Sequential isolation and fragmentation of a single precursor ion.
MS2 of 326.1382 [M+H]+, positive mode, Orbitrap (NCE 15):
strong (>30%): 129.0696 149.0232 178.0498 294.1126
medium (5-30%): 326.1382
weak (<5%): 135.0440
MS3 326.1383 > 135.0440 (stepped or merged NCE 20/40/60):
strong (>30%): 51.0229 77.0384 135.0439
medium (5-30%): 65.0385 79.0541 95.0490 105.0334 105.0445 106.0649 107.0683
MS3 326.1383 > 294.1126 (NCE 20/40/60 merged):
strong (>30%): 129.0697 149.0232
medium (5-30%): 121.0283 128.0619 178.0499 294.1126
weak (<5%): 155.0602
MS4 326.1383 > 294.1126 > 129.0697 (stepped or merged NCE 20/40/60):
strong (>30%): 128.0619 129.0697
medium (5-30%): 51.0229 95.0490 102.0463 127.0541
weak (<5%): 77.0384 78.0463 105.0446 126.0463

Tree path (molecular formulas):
C19H20NO4+ -(C11H13NO2)-> C8H7O2+
C19H20NO4+ -(CH4O)-> C18H16NO3+ -(C8H7NO3)-> C10H9+
Q: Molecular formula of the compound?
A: C19H19NO4
Q: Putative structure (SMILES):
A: COC1(CNC(=O)c2ccc3c(c2)OCO3)Cc2ccccc2C1
